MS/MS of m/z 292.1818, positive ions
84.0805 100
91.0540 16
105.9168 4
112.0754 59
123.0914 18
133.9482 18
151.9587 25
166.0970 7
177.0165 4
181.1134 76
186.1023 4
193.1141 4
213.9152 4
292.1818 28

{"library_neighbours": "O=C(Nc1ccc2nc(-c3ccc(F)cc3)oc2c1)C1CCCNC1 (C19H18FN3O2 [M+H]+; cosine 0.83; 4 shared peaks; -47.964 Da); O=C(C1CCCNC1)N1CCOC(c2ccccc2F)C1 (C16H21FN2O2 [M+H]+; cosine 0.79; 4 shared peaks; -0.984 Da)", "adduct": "[M+H]+", "candidate_formulas": "C16H22FN3O (-0.6 ppm), C19H21N3 (+3.4 ppm), C11H22F5N3 (+3.9 ppm), C13H23F2N3O2 (-4.5 ppm); 6 CHNOPSFCl formulas within 5 ppm", "formula": "C16H22FN3O", "fragments": "181.1134 C10H14FN2+, 112.0754 C6H10NO+, 84.0805 C5H10N+", "smiles": "CC1(C(=O)N2CCN(c3ccccc3F)CC2)CCNC1", "instrument": "Orbitrap ID-X", "collision_energy": "NCE 30%"}
